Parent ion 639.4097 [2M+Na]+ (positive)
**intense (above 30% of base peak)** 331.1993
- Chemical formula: C17H28N2O3
- Formula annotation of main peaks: 331.1993 C17H28N2NaO3+
- MS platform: Bruker timsTOF Pro 2
- CE: 20/40/60 eV combined
- Collision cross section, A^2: 268.9
